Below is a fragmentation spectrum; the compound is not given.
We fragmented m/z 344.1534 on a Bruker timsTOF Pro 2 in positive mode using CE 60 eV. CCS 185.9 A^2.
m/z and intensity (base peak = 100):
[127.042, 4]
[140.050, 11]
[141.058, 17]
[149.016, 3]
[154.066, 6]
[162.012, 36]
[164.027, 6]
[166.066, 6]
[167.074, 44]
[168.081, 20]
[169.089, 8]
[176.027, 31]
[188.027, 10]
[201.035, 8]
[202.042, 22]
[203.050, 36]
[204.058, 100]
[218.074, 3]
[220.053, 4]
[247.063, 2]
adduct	[M+H]+
formula	C19H22ClN3O
name	1-(6-chloro-2-cyclopropylquinoline-4-carbonyl)-2-methylpiperidin-4-amine
smiles	CC1CC(N)CCN1C(=O)c1cc(C2CC2)nc2ccc(Cl)cc12
